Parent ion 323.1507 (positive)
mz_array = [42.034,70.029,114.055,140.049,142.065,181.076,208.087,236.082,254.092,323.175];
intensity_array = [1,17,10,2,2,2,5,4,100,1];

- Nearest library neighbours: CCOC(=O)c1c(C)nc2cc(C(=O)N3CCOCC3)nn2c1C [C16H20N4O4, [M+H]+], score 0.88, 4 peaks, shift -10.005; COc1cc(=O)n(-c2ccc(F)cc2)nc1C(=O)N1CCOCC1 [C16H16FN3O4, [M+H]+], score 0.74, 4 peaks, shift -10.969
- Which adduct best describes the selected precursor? [M+H]+
- Give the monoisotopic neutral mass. 322.1430
- Formula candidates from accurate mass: C15H27FO2S2 (-0.7 ppm), C18H18N4O2 (+1.4 ppm), C14H23FO7 (+2.0 ppm), C10H22N6O4S (+3.4 ppm); 20 CHNOPSFCl formulas within 5 ppm
- Chemical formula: C18H18N4O2
- Can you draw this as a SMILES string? Cc1cc(-c2ccccc2)nc2cc(C(=O)N3CCOCC3)nn12
- Instrument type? Orbitrap ID-X
- CE: NCE 45%
